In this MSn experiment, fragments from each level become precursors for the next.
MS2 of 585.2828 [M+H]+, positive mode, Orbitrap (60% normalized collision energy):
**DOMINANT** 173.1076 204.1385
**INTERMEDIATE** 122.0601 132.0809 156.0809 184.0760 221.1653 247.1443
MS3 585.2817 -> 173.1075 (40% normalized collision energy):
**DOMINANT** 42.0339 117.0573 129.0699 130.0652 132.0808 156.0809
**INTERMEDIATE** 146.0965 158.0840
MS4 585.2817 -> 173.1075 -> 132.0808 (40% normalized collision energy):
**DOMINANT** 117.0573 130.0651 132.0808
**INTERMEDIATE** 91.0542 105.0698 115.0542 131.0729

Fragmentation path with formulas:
C32H37N6O5+ -(C21H24N4O5)-> C11H13N2+ -(C2H3N)-> C9H10N+
FORMULA	C32H36N6O5
CLASS	Carboxylic acids and derivatives / Amino acids, peptides, and analogues
SMILES	COc1ccc(C2(CNC(=O)C(C)(Cc3c[nH]c4ccccc34)NC(=O)Nc3ccc([N+](=O)[O-])cc3)CCCCC2)nc1
